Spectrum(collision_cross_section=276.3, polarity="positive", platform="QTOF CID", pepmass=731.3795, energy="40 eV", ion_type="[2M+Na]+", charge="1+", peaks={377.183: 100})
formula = C21H26N2O3
fragments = 377.183 C21H26N2NaO3+
